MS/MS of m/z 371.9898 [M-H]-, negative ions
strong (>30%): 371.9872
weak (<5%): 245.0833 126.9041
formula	C17H12INO
smiles	c1cc(I)ccc1C(=O)c1c[nH]cc1-c1ccccc1
instrument	Orbitrap ID-X
collision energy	NCE 20%
